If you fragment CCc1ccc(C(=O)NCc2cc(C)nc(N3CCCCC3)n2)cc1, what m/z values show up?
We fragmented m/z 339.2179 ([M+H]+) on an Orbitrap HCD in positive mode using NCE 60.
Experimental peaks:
79.0538; 8 C6H7+
103.0538; 5 C8H7+
105.0694; 8 C8H9+
123.0799; 7
133.0643; 100 C9H9O+
133.0756; 14 C8H9N2+
162.1023; 4 C9H12N3+
190.1336; 3 C11H16N3+
206.1524; 5 C11H18N4+
